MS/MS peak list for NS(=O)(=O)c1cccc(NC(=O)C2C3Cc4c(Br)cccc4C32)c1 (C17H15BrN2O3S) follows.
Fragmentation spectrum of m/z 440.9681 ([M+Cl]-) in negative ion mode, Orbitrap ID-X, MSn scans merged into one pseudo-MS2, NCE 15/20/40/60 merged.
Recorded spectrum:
strong (>30%): 78.9182 171.0225 404.9914
medium (5-30%): 44.9980 79.9805 107.0609
